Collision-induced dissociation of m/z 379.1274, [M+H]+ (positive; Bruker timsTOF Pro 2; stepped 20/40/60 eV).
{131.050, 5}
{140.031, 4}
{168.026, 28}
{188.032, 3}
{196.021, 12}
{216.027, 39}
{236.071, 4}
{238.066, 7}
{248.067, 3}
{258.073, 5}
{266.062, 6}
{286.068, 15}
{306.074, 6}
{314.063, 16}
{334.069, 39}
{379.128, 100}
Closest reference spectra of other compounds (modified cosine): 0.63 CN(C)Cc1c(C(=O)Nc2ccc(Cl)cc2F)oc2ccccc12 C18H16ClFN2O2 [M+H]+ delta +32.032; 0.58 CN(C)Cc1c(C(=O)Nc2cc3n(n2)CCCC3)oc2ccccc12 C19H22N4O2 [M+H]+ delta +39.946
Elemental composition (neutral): C19H17F3N2O3
Annotate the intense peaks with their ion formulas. 334.069 C17H11F3NO3+; 314.063 C17H10F2NO3+; 306.074 C16H11F3NO2+; 286.068 C16H10F2NO2+; 258.073 C15H10F2NO+
Structural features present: amide, phenol, tertiary amine, benzene ring, furan, trifluoromethyl
Identify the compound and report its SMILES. c1ccc2c(CN(C)C)c(C(=O)Nc3ccc(O)c(C(F)(F)F)c3)oc2c1
